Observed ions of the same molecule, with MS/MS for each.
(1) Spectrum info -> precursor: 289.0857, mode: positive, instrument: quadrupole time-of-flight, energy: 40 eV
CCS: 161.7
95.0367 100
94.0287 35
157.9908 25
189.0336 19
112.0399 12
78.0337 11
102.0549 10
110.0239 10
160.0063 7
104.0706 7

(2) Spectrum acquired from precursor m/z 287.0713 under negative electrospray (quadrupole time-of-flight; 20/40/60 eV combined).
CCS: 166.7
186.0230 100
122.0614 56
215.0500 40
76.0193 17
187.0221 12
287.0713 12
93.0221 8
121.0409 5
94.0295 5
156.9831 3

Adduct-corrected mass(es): 288.0784 from 289.0857 as [M+H]+; 288.0786 from 287.0713 as [M-H]-.
Based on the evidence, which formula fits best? C11H16N2O5S
Peak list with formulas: from the [M+H]+ precursor, 189.0336 C6H9N2O3S+, 157.9908 C5H4NO3S+, 95.0367 C5H5NO+, 94.0287 C5H4NO+, 78.0337 C5H4N+
SMILES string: CCOc1ccc(S(=O)(=O)N(C)C(C)C(=O)O)cn1
